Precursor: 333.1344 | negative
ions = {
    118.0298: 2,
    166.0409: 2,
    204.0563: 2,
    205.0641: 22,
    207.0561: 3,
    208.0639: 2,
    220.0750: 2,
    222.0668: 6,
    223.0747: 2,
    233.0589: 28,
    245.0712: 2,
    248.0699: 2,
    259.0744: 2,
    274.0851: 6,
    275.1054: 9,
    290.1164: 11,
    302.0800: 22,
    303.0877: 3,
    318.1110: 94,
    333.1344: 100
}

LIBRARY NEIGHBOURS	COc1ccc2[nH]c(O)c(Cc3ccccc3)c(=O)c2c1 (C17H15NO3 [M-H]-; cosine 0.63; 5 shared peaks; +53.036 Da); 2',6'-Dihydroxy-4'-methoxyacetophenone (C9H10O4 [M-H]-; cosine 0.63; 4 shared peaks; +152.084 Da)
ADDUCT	[M-H]-
FORMULA	C19H18N4O2
FRAGMENTS	318.1110 C18H14N4O2-; 303.0877 C17H11N4O2-; 302.0800 C17H10N4O2-; 205.0641 C13H7N3-
NEUTRAL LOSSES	CH3 (a methyl radical) to 318.1110
SMILES	C1(C)CC(=O)NN=C1c1ccc2nc(-c3ccc(OC)cc3)[nH]c2c1
NAME	pimobendan
INSTRUMENT	Orbitrap ID-X, MSn scans merged into one pseudo-MS2
COLLISION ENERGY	stepped or merged NCE 20/40/45/60
